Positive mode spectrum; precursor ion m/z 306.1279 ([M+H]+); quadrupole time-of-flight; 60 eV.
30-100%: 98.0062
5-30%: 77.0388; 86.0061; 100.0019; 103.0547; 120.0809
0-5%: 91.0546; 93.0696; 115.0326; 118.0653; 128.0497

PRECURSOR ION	C15H20N3O2S+
FORMULA	C15H19N3O2S
SMILES	CCOC(CNC(=O)NCc1nccs1)c1ccccc1
